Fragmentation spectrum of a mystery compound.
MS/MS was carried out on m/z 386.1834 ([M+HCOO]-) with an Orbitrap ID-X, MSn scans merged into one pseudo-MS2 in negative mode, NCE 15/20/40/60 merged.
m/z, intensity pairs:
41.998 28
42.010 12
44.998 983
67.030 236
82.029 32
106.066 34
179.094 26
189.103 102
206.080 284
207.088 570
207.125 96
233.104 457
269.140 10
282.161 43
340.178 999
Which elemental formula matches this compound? C18H23N5O2
Can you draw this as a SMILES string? Cc1ccc(N2CCN(CC(=O)NCCCn3ccnc3)C2=O)cc1
